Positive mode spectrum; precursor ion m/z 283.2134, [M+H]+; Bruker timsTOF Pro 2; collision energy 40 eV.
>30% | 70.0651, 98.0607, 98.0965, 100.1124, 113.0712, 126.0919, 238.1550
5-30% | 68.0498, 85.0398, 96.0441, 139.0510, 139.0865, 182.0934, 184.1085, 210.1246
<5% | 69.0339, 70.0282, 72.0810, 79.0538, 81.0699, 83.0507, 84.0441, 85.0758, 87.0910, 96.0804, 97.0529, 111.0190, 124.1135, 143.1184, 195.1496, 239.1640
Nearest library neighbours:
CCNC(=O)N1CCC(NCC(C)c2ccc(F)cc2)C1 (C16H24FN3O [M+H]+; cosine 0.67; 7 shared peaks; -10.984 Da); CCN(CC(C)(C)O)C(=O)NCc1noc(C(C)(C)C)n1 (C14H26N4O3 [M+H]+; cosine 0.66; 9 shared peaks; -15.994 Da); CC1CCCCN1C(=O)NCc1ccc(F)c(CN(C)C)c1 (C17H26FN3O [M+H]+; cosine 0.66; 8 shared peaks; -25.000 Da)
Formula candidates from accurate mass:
C14H26N4O2 (+1.9 ppm), C11H27FN4O3 (-2.1 ppm), C9H27ClN8 (+5.0 ppm)
Deduce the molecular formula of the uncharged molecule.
C14H26N4O2
Precursor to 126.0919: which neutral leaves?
C7H15N3O
What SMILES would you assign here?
C1(NC(=O)N(CC)CC(=C)C)CCN(C(=O)NCC)C1
